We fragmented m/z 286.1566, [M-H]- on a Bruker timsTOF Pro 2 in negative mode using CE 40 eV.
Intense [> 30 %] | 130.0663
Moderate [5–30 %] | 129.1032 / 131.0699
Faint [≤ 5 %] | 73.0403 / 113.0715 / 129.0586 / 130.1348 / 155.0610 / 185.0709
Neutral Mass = 287.1634
Precursor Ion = C16H20N3O2-
Fragments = 130.0663 C9H8N-; 129.1032 C6H13N2O-; 129.0586 C9H7N-
Formula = C16H21N3O2
Rdbe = 8
Groups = amide; benzene ring; indole
Smiles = Cc1[nH]c2ccccc2c1C(=O)NCC(=O)NC(C)(C)C
